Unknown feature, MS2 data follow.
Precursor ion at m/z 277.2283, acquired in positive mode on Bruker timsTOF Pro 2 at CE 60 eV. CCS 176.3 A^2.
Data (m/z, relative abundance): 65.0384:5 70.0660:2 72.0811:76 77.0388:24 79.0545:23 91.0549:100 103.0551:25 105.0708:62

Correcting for [M+H]+, the parent compound comes out at 277.2283 - 1.0073 = 276.2210 Da.
Of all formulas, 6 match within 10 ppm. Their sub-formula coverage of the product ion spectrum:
C14H29FN2O2 -1.0 ppm, 84%
C17H28N2O +3.1 ppm, 100%
C10H25FN8 +8.7 ppm, 25%
C14H32N2OS -9.1 ppm, 25%
We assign C17H28N2O, which fits the MS/MS peaks best (+3.1 ppm; RDBE = 5).
Identify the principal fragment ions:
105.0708 C8H9+, loss of C9H20N2O
103.0551 C8H7+, loss of C9H22N2O
91.0549 C7H7+, loss of C10H22N2O; benzyl/tropylium
79.0545 C6H7+, loss of C11H22N2O
77.0388 C6H5+, loss of C11H24N2O; phenyl
72.0811 C4H10N+, loss of C13H19NO
Proposed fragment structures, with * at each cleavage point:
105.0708 *CC(*)c1ccccc1
103.0551 *CC(*)c1ccccc1
91.0549 *C(*)c1ccccc1
79.0545 *c1ccccc1
Which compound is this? N-(3,3-dimethyl-1-phenylbutyl)-2-(methylamino)butanamide, C17H28N2O, SMILES CCC(NC)C(=O)NC(CC(C)(C)C)c1ccccc1.
